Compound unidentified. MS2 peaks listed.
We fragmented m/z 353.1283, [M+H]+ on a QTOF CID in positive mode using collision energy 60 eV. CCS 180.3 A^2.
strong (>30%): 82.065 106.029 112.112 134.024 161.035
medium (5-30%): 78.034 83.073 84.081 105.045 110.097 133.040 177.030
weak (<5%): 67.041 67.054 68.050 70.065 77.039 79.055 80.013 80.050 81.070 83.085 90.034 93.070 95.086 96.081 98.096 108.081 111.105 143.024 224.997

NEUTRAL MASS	352.1205
FRAGMENTS	161.035 C8H5N2O2+, 133.040 C7H5N2O+, 112.112 C7H14N+, 84.081 C5H10N+, 82.065 C5H8N+
FORMULA	C15H20N4O4S
RDBE	8
GROUPS	secondary amine, sulfonamide, benzene ring, piperidine, pyrimidine
SMILES	O=c1[nH]c(=O)c2cc(S(=O)(=O)NCCC3CCCNC3)ccc2[nH]1
